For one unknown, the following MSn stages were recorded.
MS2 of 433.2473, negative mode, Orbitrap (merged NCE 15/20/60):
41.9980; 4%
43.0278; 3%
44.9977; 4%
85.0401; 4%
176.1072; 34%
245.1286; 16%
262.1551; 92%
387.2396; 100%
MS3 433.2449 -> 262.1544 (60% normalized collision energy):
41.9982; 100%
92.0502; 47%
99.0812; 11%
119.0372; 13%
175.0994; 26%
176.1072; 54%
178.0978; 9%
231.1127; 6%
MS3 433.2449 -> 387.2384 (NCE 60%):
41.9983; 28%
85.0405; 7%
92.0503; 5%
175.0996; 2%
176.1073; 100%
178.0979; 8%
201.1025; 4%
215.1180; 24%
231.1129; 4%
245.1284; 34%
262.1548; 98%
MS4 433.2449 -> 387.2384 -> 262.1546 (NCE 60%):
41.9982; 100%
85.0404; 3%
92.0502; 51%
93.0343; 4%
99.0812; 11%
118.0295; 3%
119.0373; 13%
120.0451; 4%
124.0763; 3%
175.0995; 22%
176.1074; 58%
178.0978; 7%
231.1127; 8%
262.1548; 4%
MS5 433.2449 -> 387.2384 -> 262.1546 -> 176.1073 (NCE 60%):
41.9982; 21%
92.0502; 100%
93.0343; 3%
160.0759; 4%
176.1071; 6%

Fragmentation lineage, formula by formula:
C22H33N4O5- -(C8H13NO3)-> C14H20N3O2-
C22H33N4O5- -(CH2O2)-> C21H31N4O3- -(C7H11NO)-> C14H20N3O2- -(C3H6N2O)-> C11H14NO-
Q: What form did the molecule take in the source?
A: [M+HCOO]-
Q: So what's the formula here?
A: C21H32N4O3
Q: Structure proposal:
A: CC(C)(C)C(=O)Nc1ccc(C(=O)NCCNC(=O)NC2CCCCC2)cc1
